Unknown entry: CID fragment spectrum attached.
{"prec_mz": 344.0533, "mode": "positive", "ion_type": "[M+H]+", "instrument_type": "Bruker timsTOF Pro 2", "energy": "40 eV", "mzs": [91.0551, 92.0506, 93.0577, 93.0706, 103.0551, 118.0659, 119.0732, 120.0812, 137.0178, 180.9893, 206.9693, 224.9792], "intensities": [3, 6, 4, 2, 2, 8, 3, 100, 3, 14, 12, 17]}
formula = C16H13N3O2S2
rdbe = 12
smiles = c1csc2nc3sc(C(=O)OCCCc4ccncc4)cc3n12
